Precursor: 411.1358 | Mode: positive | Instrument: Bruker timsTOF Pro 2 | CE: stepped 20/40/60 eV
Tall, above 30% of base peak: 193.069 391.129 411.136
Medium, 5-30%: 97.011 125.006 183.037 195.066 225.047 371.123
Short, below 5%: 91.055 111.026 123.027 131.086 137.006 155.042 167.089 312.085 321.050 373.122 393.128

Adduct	[M+H]+
Formula	C20H21F3N2O2S
Fragments	391.129 C20H21F2N2O2S+; 371.123 C20H20FN2O2S+; 225.047 C10H7F2N2O2+; 193.069 C11H13OS+; 183.037 C8H5F2N2O+
Neutral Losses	FH (hydrogen fluoride) to 391.129
Rdbe	10
Smiles	CC(=O)Nc1ccc(NC(=O)c2cc3c(s2)CCCCCC3)c(C(F)(F)F)c1
